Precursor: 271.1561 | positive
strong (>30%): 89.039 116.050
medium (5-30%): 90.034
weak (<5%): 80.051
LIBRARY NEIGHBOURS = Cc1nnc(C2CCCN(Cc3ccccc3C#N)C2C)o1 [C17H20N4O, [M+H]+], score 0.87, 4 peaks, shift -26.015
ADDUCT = [M+H]+
FORMULA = C15H18N4O
SMILES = CC(C)CCc1nnc(NCc2ccc(C#N)cc2)o1
NAME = 4-({[5-(3-methylbutyl)-1,3,4-oxadiazol-2-yl]amino}methyl)benzonitrile
INSTRUMENT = Bruker timsTOF Pro 2
COLLISION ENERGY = 60 eV
CCS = 174.8
